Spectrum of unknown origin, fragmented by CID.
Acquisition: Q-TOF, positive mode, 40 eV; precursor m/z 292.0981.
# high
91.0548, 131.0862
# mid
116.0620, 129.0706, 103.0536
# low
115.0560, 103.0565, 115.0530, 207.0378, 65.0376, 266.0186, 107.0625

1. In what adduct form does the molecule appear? [M+Na]+
2. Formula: C13H19NO3S
3. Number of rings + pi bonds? 5
4. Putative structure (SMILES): COCCS(=O)(=O)NC(c1ccccc1)C1CC1
